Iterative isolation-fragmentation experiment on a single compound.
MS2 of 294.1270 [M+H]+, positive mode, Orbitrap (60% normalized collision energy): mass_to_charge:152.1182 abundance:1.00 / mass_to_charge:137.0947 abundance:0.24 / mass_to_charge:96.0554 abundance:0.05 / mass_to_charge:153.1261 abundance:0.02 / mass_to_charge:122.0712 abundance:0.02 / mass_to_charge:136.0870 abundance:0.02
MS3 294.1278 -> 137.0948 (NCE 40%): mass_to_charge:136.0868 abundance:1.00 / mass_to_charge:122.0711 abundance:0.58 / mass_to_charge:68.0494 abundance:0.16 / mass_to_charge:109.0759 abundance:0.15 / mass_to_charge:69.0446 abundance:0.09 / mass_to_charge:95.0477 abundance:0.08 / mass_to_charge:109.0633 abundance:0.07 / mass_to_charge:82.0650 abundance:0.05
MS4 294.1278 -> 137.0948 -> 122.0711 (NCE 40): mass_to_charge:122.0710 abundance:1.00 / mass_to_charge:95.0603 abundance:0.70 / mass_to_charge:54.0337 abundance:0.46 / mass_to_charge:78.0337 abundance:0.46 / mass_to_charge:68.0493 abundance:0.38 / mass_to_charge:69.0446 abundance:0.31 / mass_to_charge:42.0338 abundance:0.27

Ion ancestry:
C14H20N3O2S+ -(C7H9O2S)-> C7H11N3+ -(CH3)-> C6H8N3+
Question: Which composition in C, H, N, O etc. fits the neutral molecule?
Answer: C14H19N3O2S
Question: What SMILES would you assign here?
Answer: S(=O)(=O)(Nc1cc(C(C)(C)C)nn1C)c1ccccc1
